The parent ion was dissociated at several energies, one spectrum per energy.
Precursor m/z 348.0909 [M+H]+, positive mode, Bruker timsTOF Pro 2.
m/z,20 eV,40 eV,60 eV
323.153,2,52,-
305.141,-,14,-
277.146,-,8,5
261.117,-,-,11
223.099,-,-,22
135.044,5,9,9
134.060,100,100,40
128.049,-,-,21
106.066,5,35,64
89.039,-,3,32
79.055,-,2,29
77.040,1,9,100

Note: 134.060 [C8H8NO+] is the top peak at low CE, replaced by 77.040 [C6H5+] once the energy is high.
Q: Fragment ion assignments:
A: 134.060 C8H8NO+; 106.066 C7H8N+; 89.039 C7H5+; 79.055 C6H7+; 77.040 C6H5+
Q: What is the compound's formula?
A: C17H17NO5S
Q: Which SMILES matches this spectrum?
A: O=S(=O)(NCc1cccc(C(=O)O)c1)c1ccc2c(c1)CCCO2
